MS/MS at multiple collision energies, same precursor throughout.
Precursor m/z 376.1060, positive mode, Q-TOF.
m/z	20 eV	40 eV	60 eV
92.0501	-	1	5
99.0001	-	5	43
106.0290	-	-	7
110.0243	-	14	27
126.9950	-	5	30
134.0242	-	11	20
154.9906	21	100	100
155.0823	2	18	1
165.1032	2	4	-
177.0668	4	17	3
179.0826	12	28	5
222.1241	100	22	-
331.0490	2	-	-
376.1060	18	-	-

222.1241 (C11H16N3O2+) rules the low-energy spectrum, and 154.9906 (C7H4ClO2+) rules the high-energy one.
1. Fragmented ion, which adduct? [M+H]+
2. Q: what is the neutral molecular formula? C18H18ClN3O4
3. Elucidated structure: CN(C)C(=O)c1ncoc1C1C2CC1N(C(=O)c1ccc(O)c(Cl)c1)C2
